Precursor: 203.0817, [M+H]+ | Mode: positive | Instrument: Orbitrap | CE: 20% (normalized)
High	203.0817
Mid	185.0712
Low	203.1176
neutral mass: 202.0742
candidate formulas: C11H10N2O2 (+1.0 ppm), C6H13F3N2S (-3.6 ppm), C8H14ClF3 (+4.0 ppm), C8H11FN2O3 (-4.7 ppm)
formula: C11H10N2O2
precursor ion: C11H11N2O2+
fragments: 185.0712 C11H9N2O+
name: 4-methyl-3-phenyl-1H-pyrazole-5-carboxylic acid
smiles: Cc1c(-c2ccccc2)n[nH]c1C(=O)O
